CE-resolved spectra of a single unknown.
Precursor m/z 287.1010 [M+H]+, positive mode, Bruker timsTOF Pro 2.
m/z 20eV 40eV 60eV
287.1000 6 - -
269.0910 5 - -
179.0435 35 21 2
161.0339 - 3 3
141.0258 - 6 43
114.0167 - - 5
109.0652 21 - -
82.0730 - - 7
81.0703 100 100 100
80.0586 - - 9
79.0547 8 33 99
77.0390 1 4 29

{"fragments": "179.0435 C6H6F3N2O+; 141.0258 C6H3F2N2+; 109.0652 C7H9O+; 81.0703 C6H9+; 79.0547 C6H7+; 77.0390 C6H5+", "formula": "C13H13F3N2O2", "smiles": "O=C(Nc1cc(C(F)(F)F)c[nH]c1=O)C1CC=CCC1"}
